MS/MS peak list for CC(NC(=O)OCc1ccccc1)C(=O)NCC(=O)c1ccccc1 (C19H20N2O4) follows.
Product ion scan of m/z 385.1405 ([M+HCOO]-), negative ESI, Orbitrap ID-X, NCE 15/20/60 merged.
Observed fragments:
Product m/z: 231.0775; 41.9980; 44.9977
height: 999; 207; 72
